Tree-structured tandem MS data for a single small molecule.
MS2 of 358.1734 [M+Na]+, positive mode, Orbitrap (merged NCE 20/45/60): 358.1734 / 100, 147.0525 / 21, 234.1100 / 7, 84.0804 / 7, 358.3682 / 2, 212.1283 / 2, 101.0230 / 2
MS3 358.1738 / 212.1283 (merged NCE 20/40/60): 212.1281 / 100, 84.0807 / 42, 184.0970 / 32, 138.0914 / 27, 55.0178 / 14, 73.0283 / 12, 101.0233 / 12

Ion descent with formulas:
C17H25N3NaO4+, minus C6H7N2NaO gives C11H18NO3+
Formula	C17H25N3O4
Smiles	CCOC(=O)CCC(=O)N1CCCC(Oc2nc(C)cc(C)n2)C1
